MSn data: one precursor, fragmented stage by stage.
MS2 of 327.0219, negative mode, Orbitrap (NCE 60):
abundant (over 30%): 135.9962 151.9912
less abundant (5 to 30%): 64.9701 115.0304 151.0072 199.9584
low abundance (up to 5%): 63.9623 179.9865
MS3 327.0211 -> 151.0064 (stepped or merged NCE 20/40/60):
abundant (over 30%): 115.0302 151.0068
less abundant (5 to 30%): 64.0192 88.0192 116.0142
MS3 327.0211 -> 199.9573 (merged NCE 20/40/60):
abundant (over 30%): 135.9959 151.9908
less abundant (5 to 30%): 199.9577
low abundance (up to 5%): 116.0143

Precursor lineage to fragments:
C13H12ClN2O4S- -(C6H9NO2)-> C7H3ClNO2S-
adduct: [M-H]-
formula: C13H13ClN2O4S
smiles: C(#N)c1ccc(S(=O)(=O)N2CC(C)C(C(=O)O)C2)cc1Cl
